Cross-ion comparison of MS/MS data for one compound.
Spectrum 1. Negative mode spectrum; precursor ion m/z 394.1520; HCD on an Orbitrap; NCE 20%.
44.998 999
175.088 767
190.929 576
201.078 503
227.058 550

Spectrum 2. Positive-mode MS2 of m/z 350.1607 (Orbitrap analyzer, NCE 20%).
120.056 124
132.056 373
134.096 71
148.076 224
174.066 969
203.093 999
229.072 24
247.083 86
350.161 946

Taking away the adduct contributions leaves 349.1538 from 394.1520 as [M+HCOO]-; 349.1534 from 350.1607 as [M+H]+.
FORMULA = C19H19N5O2
FRAGMENTS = from the [M+HCOO]- precursor, 227.058 C11H7N4O2-, 201.078 C10H9N4O-, 175.088 C10H11N2O-
SMILES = Cc1ccc(NC(=O)N2CC(c3nc(-c4cccnc4)no3)C2)cc1C
